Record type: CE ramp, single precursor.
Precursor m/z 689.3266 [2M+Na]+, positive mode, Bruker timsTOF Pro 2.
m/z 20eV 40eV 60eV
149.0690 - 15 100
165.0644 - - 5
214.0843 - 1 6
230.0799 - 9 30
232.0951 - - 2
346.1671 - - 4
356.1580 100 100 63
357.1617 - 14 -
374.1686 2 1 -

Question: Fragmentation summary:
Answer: 356.1580 C17H23N3NaO4+
Question: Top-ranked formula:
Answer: C17H23N3O4
Question: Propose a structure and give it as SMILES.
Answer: c1c(-c2nonc2NC(=O)CC(C)C)ccc(OCC)c1OCC
